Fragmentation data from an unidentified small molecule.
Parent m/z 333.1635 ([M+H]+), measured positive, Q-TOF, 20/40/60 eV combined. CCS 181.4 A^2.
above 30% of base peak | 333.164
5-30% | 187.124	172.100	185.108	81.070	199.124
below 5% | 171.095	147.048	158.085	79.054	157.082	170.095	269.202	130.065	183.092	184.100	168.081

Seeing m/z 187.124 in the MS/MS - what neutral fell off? C6H10O2S. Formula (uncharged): C18H24N2O2S. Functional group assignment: sulfone; benzene ring; pyridine. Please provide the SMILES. CCc1c(C)nc2ccccc2c1NCC1CCS(=O)(=O)CC1.
